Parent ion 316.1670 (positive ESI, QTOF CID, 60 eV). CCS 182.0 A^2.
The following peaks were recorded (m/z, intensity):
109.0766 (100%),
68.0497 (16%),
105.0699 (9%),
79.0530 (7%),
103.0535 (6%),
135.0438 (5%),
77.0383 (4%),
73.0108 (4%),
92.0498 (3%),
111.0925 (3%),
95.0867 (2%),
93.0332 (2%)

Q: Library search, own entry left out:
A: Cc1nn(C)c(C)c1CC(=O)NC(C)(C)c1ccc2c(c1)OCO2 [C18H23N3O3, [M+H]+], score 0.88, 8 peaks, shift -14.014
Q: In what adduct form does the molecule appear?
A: [M+H]+
Q: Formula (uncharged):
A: C17H21N3O3
Q: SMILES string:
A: Cc1n[nH]c(C)c1CC(=O)NC(C)(C)c1ccc2c(c1)OCO2
